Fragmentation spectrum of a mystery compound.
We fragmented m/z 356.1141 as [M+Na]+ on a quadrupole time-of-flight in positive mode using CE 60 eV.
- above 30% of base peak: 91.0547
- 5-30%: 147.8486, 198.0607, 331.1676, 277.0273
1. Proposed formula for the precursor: C17H20ClN3NaO2+
2. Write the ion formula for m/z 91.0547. C7H7+
3. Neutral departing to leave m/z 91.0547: C10H13ClN3NaO2
4. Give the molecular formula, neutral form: C17H20ClN3O2
5. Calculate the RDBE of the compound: 9
6. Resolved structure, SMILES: c1cc(Cl)c2c(c1)N(C(=O)c1ccn(CCOC)n1)CCCC2
